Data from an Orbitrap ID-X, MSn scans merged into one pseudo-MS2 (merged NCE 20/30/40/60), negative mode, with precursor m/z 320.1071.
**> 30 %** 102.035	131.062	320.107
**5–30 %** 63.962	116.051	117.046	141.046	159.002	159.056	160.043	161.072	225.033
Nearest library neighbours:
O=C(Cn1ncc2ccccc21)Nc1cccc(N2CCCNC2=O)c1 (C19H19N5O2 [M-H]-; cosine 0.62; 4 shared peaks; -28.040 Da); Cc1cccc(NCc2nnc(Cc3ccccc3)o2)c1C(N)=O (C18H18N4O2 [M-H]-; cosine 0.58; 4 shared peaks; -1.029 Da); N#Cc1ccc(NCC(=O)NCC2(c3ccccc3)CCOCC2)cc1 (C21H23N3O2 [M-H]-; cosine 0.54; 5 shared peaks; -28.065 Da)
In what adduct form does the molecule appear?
[M-H]-
Molecular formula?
C15H19N3O3S
Major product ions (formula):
159.056 C9H7N2O-, 131.062 C8H7N2-, 102.035 C7H4N-
Unsaturation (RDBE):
8
Best-matching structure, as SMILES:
N#Cc1ccc(S(=O)(=O)N2CCCC3CC32)c(NCCO)c1
